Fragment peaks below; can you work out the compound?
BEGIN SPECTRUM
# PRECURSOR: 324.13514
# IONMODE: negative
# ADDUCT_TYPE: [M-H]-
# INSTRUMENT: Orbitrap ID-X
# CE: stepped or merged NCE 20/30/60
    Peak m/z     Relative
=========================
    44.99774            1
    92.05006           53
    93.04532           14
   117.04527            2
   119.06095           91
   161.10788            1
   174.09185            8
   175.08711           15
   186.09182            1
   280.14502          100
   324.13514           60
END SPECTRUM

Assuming [M-H]-, subtracting the adduct gives 324.13514 + 1.0073 = 325.1424 Da for the neutral.
Exam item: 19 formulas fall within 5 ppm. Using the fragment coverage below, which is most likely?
C18H19N3O3 -0.7 ppm, 100%
C9H21FN7O3P -1.0 ppm, 99%
C13H20ClN7O +1.9 ppm, 65%
C12H20N7O2P +2.5 ppm, 65%
C15H20FN3O4 -4.2 ppm, 100%
Parsimony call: C18H19N3O3 (-0.7 ppm, RDBE 11) beats C15H20FN3O4, which covers the fragments equally but needs more heteroatom kinds.
MS2 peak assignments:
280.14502 C17H18N3O-, loss of carbon dioxide (CO2)
175.08711 C10H11N2O-, loss of C8H7NO2
119.06095 C7H7N2-, loss of C11H11NO3
93.04532 C5H5N2-, loss of C13H13NO3
92.05006 C6H6N-, loss of C12H12N2O3
Here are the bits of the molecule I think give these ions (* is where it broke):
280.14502 *c1cccc(N2CCCC(C(=O)Nc3ccccc3)C2)n1
92.05006 *Nc1ccccc1
Taken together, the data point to O=C(O)c1cccc(N2CCCC(C(=O)Nc3ccccc3)C2)n1 (C18H19N3O3).
The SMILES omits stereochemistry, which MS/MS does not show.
